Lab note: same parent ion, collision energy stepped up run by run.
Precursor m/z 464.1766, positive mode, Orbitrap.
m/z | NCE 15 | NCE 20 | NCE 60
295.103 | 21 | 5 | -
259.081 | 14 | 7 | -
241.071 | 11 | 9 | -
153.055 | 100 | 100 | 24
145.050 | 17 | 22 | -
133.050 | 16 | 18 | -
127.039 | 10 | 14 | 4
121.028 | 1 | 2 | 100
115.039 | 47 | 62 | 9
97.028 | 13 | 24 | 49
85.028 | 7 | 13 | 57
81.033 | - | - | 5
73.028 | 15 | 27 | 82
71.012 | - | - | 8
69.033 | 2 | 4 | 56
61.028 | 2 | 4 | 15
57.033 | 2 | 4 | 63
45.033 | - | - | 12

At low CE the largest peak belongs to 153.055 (C8H9O3+); by high CE, 121.028 (C7H5O2+) is largest.
Precursor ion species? [M+NH4]+
Neutral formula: C19H26O12
Tentative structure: COC(=O)c1ccccc1OC1OC(COC2OCC(O)C(O)C2O)C(O)C(O)C1O
What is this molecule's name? Gaultherin
Which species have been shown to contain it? Paeonia tenuifolia, Paeonia anomala, among others
